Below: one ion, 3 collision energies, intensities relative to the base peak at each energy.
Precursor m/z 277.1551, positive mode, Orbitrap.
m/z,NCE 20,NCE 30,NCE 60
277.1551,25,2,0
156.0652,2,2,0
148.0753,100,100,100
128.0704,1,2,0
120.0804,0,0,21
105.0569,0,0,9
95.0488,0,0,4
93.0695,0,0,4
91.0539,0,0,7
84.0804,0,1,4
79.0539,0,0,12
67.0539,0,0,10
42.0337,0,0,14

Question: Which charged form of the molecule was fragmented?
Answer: [M+H]+
Question: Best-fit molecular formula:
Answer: C15H20N2O3
Question: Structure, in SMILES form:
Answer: CN(C)c1ccc(C(=O)N2CCC(C(=O)O)CC2)cc1
